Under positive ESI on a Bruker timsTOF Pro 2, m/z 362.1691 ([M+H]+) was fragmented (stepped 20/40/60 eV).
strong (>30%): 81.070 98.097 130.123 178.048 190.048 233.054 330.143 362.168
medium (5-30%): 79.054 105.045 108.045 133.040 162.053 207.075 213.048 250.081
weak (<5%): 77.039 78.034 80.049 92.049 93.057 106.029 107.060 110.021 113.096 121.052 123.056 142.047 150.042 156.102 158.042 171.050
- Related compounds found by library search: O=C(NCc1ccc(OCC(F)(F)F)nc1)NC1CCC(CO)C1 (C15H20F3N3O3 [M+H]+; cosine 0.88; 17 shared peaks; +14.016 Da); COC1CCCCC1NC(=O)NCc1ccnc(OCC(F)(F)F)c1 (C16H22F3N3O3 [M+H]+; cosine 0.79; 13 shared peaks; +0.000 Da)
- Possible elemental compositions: C16H22F3N3O3 (+1.4 ppm), C19H27N3S2 (-7.8 ppm), C11H20F5N7O (-8.7 ppm); 68 CHNOPSFCl formulas within 10 ppm
- Neutral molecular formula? C16H22F3N3O3
- Which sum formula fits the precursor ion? C16H23F3N3O3+
- Structural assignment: COC1CCC(NC(=O)NCc2ccc(OCC(F)(F)F)nc2)CC1
